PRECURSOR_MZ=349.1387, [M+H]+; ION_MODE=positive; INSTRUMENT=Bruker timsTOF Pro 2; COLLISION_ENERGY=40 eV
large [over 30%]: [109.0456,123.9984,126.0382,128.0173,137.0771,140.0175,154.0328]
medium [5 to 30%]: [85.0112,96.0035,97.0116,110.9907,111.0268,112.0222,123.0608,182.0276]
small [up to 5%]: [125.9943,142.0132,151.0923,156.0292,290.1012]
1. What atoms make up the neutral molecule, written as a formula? C18H21FN2O2S
2. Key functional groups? amide, benzene ring, thiophene, aryl fluoride
3. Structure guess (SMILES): c1cc(C(C)(C)CNC(=O)c2ccc(CNC(C)=O)s2)ccc1F
